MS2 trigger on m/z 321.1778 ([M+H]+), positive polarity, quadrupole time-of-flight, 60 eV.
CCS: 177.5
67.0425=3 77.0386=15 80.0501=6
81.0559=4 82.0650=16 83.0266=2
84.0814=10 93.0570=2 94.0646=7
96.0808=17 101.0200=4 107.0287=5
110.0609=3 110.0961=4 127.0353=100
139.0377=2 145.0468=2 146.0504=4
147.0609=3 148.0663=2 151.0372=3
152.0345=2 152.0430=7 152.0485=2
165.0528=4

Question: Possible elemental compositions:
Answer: C18H22F2N2O (+1.6 ppm), C15H23F3N2O2 (-2.0 ppm), C11H19F3N8 (+6.4 ppm); 25 CHNOPSFCl formulas within 10 ppm
Question: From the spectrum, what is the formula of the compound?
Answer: C18H22F2N2O
Question: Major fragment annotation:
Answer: 127.0353 C7H5F2+; 96.0808 C6H10N+; 82.0650 C5H8N+
Question: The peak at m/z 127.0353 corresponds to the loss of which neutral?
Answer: C11H18N2O
Question: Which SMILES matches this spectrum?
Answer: C1(NC2CCC(=O)NC23CCC3)CC(c2cc(F)cc(F)c2)C1
